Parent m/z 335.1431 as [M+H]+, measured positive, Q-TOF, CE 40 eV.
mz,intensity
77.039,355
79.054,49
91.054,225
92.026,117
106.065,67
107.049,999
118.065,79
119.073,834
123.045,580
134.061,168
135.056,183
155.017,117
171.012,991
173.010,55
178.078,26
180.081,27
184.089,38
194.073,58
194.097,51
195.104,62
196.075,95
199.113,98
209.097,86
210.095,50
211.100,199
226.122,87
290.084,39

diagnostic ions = 91.054 = benzyl/tropylium, 77.039 = phenyl
formula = C17H22N2O3S
rdbe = 8
smiles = O=S(=O)(Nc1cc(CN(C)C)ccc1C)c1ccc(OC)cc1
